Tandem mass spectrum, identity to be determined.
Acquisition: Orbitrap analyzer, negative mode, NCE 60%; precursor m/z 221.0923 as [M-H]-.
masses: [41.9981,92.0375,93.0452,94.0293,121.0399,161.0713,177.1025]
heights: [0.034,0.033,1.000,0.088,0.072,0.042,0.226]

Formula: C11H14N2O3
Groups: carboxylic acid, amide, pyridine
Smiles: CC(C)(C)C(=O)Nc1ccncc1C(=O)O
